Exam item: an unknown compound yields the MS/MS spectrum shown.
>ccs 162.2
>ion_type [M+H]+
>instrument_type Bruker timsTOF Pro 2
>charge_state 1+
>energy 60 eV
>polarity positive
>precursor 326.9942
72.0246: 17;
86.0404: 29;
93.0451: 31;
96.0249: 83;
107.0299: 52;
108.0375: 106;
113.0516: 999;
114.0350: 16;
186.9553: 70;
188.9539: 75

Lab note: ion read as [M+H]+, so M = 326.9942 - 1.0073 = 325.9869 Da.
Allowing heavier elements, C13H9BrF2N2O fits at +0.9 ppm (RDBE 9).
Here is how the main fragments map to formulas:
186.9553 C7H5BrF+, loss of C6H5FN2O
108.0375 C7H5F+, loss of C6H5BrFN2O
96.0249 C5H3FN+, loss of C8H7BrFNO
93.0451 C5H5N2+, loss of C8H5BrF2O
Annotated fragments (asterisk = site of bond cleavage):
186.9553 *Cc1cc(F)ccc1Br
108.0375 *Cc1cc(F)ccc1*
96.0249 *c1ccncc1F
93.0451 *Nc1ccncc1*
Match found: C13H9BrF2N2O / O=C(Cc1cc(F)ccc1Br)Nc1ccncc1F
